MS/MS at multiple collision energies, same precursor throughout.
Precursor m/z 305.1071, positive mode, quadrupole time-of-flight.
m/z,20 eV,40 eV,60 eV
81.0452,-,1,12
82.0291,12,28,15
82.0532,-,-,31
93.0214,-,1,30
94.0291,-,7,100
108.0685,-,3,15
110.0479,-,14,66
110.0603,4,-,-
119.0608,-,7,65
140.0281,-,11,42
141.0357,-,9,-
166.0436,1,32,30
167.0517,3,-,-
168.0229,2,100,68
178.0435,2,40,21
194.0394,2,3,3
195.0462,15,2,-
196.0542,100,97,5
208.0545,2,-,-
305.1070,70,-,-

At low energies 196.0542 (C8H10N3OS+) dominates the spectrum; 94.0291 (C5H4NO+) does so at high energies.
1. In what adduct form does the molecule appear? [M+H]+
2. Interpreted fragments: 196.0542 C8H10N3OS+, 178.0435 C8H8N3S+, 168.0229 C6H6N3OS+, 166.0436 C7H8N3S+, 140.0281 C5H6N3S+, 94.0291 C5H4NO+, 82.0291 C4H4NO+, 81.0452 C4H5N2+
3. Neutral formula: C14H16N4O2S
4. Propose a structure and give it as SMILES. CCc1nocc1CSc1nnc(-c2ccco2)n1CC
